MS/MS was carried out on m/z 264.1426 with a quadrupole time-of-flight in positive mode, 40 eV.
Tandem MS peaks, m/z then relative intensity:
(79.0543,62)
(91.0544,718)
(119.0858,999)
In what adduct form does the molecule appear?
[M+H-H2O]+
Precursor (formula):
C15H22NOS+
Identify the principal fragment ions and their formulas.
119.0858 C9H11+; 79.0543 C6H7+
Which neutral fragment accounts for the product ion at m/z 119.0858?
C6H11NOS
Which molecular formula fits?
C15H23NO2S
Double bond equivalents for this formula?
5
Deduced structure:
OC(C)(CNC(=O)C(C)(C)c1ccccc1)CSC
